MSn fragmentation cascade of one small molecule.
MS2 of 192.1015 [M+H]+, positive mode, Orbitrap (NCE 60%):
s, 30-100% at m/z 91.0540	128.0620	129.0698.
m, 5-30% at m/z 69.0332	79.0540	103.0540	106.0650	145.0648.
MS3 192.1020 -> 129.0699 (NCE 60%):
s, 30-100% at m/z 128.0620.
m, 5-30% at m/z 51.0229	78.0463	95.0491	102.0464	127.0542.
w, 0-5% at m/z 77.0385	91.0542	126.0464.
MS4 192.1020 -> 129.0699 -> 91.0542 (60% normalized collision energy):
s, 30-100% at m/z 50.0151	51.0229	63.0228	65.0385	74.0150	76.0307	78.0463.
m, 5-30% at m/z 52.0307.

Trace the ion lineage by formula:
C11H14NO2+ -(CH5NO2)-> C10H9+ -(C3H2)-> C7H7+
Provide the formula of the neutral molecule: C11H13NO2
Predicted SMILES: O=C(O)C1CCNC1c1ccccc1
